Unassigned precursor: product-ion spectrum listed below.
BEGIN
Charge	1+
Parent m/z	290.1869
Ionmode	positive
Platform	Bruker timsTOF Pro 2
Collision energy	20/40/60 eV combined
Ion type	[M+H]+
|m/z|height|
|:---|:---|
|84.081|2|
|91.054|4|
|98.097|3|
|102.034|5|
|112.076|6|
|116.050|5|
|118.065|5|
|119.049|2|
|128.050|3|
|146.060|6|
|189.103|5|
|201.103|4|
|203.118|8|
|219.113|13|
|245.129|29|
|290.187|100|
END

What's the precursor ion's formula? C16H24N3O2+. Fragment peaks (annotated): 245.129 C14H17N2O2+, 219.113 C12H15N2O2+, 203.118 C12H15N2O+. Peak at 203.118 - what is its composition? C12H15N2O+. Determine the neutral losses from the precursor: C2H7N (dimethylamine or ethylamine) to 245.129, C4H9NO (morpholine) to 203.118. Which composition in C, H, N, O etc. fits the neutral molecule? C16H23N3O2. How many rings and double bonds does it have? 7. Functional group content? tertiary amine, nitrile, benzene ring, morpholine. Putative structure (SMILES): CN(C)CC1CN(CCOc2ccc(C#N)cc2)CCO1.
